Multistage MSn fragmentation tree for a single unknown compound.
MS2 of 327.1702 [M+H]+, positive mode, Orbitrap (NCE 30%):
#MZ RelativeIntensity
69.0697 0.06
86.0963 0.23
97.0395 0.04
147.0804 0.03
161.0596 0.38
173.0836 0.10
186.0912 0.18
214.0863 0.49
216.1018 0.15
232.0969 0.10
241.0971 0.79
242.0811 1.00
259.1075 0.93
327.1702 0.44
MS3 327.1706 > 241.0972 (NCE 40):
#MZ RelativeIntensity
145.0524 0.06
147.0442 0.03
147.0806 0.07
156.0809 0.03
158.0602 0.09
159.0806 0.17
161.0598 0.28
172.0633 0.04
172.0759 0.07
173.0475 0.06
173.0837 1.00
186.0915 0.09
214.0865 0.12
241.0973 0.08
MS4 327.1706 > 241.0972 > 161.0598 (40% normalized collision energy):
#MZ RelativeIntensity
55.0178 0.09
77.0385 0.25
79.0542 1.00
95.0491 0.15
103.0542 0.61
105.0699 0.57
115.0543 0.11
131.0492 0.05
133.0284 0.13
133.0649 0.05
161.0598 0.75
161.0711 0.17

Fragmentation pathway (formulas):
C19H23N2O3+ -(C5H10O)-> C14H13N2O2+
Formula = C19H22N2O3
Name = N-cyclopentyl-2-(5-(2-methyl-2,3-dihydrobenzofuran-5-yl)isoxazol-3-yl)acetamide
Smiles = CC1Cc2cc(-c3cc(CC(=O)NC4CCCC4)no3)ccc2O1
